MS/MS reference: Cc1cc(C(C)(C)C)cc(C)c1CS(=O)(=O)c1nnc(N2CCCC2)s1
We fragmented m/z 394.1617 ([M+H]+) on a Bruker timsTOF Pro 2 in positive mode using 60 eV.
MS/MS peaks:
91.055(80) | 97.076(44) | 102.038(278) | 105.071(186) | 107.086(60) | 114.038(100) | 117.070(58) | 119.086(528) |
121.102(144) | 130.078(39) | 131.086(74) | 132.093(48) | 133.102(750) | 135.117(139) | 145.102(1000) | 147.117(281) |
159.117(43) | 160.125(927) | 175.149(771) | 314.168(84)
Collision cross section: 192.0
